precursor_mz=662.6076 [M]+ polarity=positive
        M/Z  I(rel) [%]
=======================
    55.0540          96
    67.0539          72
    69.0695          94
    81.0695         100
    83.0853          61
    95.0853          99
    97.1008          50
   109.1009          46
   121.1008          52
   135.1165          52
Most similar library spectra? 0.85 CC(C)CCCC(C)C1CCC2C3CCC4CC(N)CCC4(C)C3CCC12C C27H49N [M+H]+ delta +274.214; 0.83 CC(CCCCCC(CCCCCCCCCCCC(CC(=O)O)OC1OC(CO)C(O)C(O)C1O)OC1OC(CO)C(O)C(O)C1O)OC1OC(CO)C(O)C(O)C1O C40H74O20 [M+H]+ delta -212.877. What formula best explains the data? C42H80NO4+. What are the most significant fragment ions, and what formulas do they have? 95.0853 C7H11+; 81.0695 C6H9+; 69.0695 C5H9+; 67.0539 C5H7+; 55.0540 C4H7+. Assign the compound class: Lipids and lipid-like molecules > Fatty Acyls > Fatty acid esters. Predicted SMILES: CCCCCCCCC=CCCCCCCCC(=O)OCC(C[N+](C)(C)C)OC(=O)CCCCCCCC=CCCCCCCCC. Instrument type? Orbitrap ID-X. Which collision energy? merged NCE 20/45/60.
